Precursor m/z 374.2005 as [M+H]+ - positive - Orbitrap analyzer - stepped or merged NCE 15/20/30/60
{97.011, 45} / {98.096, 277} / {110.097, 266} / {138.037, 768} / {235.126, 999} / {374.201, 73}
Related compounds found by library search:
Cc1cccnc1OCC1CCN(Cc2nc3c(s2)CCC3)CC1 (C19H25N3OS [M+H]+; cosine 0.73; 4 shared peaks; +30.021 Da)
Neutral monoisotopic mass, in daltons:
373.1936
Which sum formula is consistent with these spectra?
C19H27N5OS
Which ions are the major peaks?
235.126 C13H19N2S+; 138.037 C7H8NS+; 110.097 C7H12N+; 98.096 C6H12N+
Elucidated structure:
COc1nccnc1N(C)CC1CCN(Cc2nc3c(s2)CCC3)CC1
